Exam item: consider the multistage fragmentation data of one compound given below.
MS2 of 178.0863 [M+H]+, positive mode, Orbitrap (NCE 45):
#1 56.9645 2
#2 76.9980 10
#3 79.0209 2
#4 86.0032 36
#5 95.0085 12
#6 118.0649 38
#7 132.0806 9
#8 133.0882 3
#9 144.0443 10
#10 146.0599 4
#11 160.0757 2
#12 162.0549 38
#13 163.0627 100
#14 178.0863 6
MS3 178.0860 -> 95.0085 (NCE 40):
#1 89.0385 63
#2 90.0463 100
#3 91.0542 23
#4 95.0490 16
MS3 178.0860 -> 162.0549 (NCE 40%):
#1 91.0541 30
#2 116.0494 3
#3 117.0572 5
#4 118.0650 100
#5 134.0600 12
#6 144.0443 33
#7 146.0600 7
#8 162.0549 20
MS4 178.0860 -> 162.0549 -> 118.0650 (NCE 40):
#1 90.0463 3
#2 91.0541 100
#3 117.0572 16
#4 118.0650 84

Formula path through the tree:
C10H12NO2+ -(CH4)-> C9H8NO2+ -(CO2)-> C8H8N+
So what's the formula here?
C10H11NO2
Deduced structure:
CN1CCc2cc(C(=O)O)ccc21
